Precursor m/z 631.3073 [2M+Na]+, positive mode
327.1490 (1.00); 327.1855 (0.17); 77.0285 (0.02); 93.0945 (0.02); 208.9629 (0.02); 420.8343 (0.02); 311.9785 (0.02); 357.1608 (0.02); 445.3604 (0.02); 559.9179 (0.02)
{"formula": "C17H21FN2O2", "rdbe": "8", "instrument": "Bruker timsTOF Pro 2", "collision_energy": "60 eV", "ccs": "249.4"}
